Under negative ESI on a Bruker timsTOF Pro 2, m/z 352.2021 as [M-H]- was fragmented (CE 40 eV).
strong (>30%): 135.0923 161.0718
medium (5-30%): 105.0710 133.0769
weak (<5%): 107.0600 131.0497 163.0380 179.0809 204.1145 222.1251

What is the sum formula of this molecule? C21H27N3O2. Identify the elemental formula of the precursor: C21H26N3O2-. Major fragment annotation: 161.0718 C9H9N2O-, 135.0923 C8H11N2-, 133.0769 C8H9N2-, 131.0497 C9H7O-, 105.0710 C8H9-. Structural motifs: amide; benzene ring; morpholine; pyrazole. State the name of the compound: 1-[2-(2-phenylethyl)morpholin-4-yl]-2-(4,5,6,7-tetrahydro-1H-indazol-3-yl)ethan-1-one. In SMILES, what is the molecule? c1cccc(CCC2CN(C(=O)Cc3n[nH]c4c3CCCC4)CCO2)c1.
